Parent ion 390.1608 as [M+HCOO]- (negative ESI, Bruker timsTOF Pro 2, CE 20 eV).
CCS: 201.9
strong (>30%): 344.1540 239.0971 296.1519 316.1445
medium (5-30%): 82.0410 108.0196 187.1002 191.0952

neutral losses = CH2O2 (formic acid from the adduct) to 344.1540
formula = C17H23N5OS
smiles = CSC1(CNC(=O)Nc2ccn(CCc3ccncc3)n2)CCC1
